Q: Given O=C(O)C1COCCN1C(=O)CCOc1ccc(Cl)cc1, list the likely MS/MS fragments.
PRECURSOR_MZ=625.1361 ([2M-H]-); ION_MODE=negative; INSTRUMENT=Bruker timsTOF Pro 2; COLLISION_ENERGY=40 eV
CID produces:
71.0133; 8 / 126.9954; 26 / 140.0722; 3 / 184.0617; 100 / 312.0639; 7
